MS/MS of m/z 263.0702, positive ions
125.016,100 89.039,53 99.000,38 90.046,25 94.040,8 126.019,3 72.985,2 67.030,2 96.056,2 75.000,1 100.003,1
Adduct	[M+H]+
Formula	C12H11ClN4O
Fragments	125.016 C7H6Cl+, 94.040 C4H4N3+, 89.039 C7H5+
Diagnostic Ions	125.016 = chlorobenzyl
Smiles	c1c(Cl)cccc1CNC(=O)c1nccnc1N
Instrument	Bruker timsTOF Pro 2
Collision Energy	60 eV
Ccs	166.8
